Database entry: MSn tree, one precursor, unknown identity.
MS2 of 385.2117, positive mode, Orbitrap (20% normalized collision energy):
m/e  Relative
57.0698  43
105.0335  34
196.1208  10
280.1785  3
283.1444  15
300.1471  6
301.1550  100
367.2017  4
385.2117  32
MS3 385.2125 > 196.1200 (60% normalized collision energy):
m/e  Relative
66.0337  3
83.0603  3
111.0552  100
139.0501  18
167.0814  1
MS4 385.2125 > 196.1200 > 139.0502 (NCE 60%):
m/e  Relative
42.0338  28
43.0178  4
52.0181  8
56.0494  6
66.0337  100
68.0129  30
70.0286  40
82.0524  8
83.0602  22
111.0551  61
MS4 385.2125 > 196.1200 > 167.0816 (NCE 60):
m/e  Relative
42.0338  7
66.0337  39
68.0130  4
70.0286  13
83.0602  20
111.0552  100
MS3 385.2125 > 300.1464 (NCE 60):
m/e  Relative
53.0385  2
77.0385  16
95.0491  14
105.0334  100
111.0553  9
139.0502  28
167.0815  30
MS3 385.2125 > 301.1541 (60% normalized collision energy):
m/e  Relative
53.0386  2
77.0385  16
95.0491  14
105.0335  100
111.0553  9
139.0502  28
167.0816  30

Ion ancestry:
C22H29N2O4+ -(C12H13O2)-> C10H16N2O2+ -(C2H5)-> C8H11N2O2+
C22H29N2O4+ -(C5H9O)-> C17H20N2O3+
C22H29N2O4+ -(C5H8O)-> C17H21N2O3+
ADDUCT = [M+H]+
FORMULA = C22H28N2O4
SMILES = CCOc1cc(NC(=O)C(C)(C)C)c(OCC)cc1NC(=O)c1ccccc1
